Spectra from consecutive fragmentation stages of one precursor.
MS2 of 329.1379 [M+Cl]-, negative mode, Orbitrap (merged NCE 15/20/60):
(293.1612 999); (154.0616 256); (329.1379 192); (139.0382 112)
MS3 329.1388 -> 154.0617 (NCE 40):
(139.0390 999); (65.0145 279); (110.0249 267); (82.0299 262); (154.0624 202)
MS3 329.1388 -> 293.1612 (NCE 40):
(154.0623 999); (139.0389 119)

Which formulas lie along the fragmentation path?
C14H22ClN4O3- -(C8H14ClNO)-> C6H8N3O2-
C14H22ClN4O3- -(ClH)-> C14H21N4O3-
Formula	C14H22N4O3
Smiles	COC(=O)c1cc(NC(=O)NCC2(C(C)C)CC2)n(C)n1
